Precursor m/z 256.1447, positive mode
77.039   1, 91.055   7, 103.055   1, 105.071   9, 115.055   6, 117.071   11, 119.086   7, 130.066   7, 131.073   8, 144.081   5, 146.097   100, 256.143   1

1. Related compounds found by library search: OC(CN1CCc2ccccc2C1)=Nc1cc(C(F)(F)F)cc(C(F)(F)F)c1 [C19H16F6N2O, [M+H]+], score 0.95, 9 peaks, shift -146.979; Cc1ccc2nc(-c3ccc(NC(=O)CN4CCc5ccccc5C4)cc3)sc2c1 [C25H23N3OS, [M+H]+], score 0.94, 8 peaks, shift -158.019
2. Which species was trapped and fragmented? [M+H]+
3. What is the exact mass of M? 255.1372
4. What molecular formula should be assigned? C15H17N3O
5. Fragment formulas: 146.097 C10H12N+, 117.071 C9H9+, 105.071 C8H9+
6. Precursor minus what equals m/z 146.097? C5H6N2O
7. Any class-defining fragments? 91.055 = benzyl/tropylium
8. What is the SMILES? c1ccc2c(c1)CCN(Cc1nnc(C3CC3)o1)C2
9. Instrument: Bruker timsTOF Pro 2
10. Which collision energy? stepped 20/40/60 eV
11. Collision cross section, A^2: 163.2
